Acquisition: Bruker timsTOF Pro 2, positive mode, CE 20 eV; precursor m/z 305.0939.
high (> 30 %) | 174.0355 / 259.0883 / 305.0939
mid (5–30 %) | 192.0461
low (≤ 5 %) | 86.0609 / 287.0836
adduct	[M+H]+
formula	C15H13FN2O4
smiles	O=C(O)C1COCCN1C(=O)c1cc(F)cc2cccnc12
